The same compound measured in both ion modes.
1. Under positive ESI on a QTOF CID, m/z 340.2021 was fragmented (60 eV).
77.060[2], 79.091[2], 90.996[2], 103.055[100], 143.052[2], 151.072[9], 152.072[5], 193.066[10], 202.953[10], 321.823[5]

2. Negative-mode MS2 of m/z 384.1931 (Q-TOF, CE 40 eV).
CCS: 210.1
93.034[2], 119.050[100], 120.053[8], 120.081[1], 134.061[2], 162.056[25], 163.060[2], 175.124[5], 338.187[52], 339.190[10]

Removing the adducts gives 339.1948 from 340.2021 as [M+H]+, 339.1949 from 384.1931 as [M+HCOO]-.
{"formula": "C20H25N3O2", "fragments": "from the [M+H]+ precursor, 152.072 C8H10NO2+; 103.055 C8H7+", "smiles": "Cc1cccc(N2CCN(C(=O)NC(C)c3cccc(O)c3)CC2)c1"}
